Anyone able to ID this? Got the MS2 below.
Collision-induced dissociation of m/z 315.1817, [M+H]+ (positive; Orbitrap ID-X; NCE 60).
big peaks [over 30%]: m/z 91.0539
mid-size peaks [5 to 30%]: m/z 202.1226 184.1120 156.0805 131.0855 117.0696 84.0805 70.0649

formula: C17H22N4O2
smiles: Cc1noc(CNC(=O)N2CCCCC2Cc2ccccc2)n1
